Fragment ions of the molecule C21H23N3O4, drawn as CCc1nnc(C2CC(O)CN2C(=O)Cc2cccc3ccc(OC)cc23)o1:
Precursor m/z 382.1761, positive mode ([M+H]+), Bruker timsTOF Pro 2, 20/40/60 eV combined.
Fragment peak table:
n	mass/charge	INTENSITY	Ion
1	171.0810	1000	C12H11O+
2	86.0608	861	C4H8NO+
3	184.1085	414	C8H14N3O2+
4	382.1766	258	C21H24N3O4+
5	128.0625	167	C10H8+
6	99.0561	144	C4H7N2O+
7	68.0503	143	C4H6N+
8	156.0575	84
CCS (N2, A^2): 183.5
